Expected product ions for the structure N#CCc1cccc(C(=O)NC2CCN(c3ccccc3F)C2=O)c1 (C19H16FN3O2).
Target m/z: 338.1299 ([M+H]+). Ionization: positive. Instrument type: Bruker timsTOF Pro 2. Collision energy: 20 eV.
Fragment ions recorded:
116.050 | 0.02 (C8H6N+)
124.056 | 0.09 (C7H7FN+)
143.061 | 0.02 (C9H7N2+)
144.045 | 0.77 (C9H6NO+)
150.072 | 0.02 (C9H9FN+)
178.067 | 1.00 (C10H9FNO+)
292.124 | 0.05 (C18H15FN3+)
320.120 | 0.71 (C19H15FN3O+)
338.130 | 0.61 (C19H17FN3O2+)
Collision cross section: 183.2
